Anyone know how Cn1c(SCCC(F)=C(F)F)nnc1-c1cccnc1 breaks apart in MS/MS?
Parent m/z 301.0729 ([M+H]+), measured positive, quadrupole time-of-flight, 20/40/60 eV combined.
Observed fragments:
m/z | intensity | label
301.0738 | 100 | C12H12F3N4S+
193.0548 | 41 | C8H9N4S+
191.0391 | 15 | C8H7N4S+
119.0609 | 14 | 
134.0717 | 11 | 
105.0454 | 8 | 
205.0547 | 7 | C9H9N4S+
78.0345 | 6 | C5H4N+
89.0200 | 5 | C4H3F2+
159.0671 | 4 | C8H7N4+
133.0640 | 3 | 
161.0827 | 3 | C8H9N4+
Collision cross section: 162.6
